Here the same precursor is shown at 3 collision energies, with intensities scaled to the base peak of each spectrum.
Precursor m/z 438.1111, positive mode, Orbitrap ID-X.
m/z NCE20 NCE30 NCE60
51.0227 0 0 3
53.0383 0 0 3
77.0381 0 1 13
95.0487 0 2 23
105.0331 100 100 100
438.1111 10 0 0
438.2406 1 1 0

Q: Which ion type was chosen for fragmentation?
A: [M+H]+
Q: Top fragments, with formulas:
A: 105.0331 C7H5O+; 77.0381 C6H5+
Q: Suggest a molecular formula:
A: C22H19N3O5S
Q: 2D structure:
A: c1cccc2c1S(=O)(=O)N=C2Nc1cc(OC)c(NC(=O)c2ccccc2)cc1OC
